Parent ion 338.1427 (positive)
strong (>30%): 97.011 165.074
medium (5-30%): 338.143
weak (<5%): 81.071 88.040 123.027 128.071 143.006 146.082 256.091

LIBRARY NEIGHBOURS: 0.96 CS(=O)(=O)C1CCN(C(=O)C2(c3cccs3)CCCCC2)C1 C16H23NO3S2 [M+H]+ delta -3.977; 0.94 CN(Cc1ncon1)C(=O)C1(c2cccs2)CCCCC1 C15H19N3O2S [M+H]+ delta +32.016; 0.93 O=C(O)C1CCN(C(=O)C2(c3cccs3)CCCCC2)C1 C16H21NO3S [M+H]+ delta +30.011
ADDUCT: [M+H]+
NEUTRAL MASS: 337.1348
FORMULA: C17H23NO4S
PRECURSOR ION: C17H24NO4S+
SMILES: O=C(O)CC1CN(C(=O)C2(c3cccs3)CCCCC2)CCO1
INSTRUMENT: Bruker timsTOF Pro 2
COLLISION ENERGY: stepped 20/40/60 eV
CCS: 170.8
